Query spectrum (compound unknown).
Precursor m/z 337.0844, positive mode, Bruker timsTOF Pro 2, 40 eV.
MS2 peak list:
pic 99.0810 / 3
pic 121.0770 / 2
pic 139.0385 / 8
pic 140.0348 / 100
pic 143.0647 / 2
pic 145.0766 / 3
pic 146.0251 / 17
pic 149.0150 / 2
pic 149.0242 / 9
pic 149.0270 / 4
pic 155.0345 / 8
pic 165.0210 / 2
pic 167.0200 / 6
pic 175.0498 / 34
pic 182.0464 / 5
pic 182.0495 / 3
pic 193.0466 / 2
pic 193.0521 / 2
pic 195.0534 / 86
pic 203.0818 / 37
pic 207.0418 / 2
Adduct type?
[M+Na]+
Monoisotopic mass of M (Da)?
314.0950
Formula, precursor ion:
C14H14N6NaOS+
Which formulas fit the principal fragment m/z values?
195.0534 C10H8N2NaO+; 167.0200 C8H4N2NaO+; 140.0348 C7H5N2Na+
What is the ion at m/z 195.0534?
C10H8N2NaO+
Interpret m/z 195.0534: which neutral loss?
C4H6N4S
Predicted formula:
C14H14N6OS
Ring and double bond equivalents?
11
Groups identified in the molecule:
amide; nitrile; thioether; benzene ring
Assigned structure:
N#Cc1ccccc1NC(=O)CCSc1nnnn1C1CC1
Name:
N-(2-cyanophenyl)-3-[(1-cyclopropyl-1H-1,2,3,4-tetrazol-5-yl)sulfanyl]propanamide
